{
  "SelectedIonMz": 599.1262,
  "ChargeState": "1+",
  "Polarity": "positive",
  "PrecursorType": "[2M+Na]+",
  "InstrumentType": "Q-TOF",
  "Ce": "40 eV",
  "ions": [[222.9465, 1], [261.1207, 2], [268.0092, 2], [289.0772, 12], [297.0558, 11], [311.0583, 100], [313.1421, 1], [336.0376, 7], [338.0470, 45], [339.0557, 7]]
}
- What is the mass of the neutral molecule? 288.0699
- Which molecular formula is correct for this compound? C12H17ClN2O2S
